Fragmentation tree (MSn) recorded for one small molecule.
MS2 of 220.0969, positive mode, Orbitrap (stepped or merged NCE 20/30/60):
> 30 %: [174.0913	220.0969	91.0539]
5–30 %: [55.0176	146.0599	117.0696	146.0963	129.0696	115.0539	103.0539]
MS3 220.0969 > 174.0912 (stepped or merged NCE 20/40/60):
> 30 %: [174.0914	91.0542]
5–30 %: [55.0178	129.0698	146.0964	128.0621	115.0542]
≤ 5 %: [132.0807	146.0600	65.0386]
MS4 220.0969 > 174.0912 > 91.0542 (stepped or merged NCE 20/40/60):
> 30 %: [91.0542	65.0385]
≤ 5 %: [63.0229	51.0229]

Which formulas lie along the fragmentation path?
C12H14NO3+ -(CH2O2)-> C11H12NO+ -(C4H5NO)-> C7H7+
Fragmented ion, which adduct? [M+H]+
Formula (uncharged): C12H13NO3
Assigned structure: O=C1CCC(C(=O)O)(c2ccccc2)CN1
